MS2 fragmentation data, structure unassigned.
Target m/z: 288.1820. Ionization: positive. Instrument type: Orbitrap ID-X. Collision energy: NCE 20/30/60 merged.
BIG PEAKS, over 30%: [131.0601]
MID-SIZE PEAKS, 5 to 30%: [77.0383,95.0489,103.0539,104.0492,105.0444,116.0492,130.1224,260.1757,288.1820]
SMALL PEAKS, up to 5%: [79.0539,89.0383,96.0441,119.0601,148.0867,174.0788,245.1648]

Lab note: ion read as [M+H]+, so M = 288.1820 - 1.0073 = 287.1747 Da.
Even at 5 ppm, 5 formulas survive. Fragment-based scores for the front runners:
C15H21N5O +0.4 ppm, 100%
C15H29NS2 +2.0 ppm, 1%
C12H22FN5O2 -3.6 ppm, 31%
C15H21N5O (+0.4 ppm, RDBE 8) gives the best fit to the product ions.
Major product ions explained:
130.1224 C7H16NO+, loss of C8H6N4
116.0492 C8H6N+, loss of C7H16N4O
104.0492 C7H6N+, loss of C8H16N4O
95.0489 C6H7O+, loss of C9H15N5
77.0383 C6H5+, loss of C9H17N5O; phenyl
Conclusion: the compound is CCCC(C)CC(=O)NCc1ccc(-c2nn[nH]n2)cc1, formula C15H21N5O.
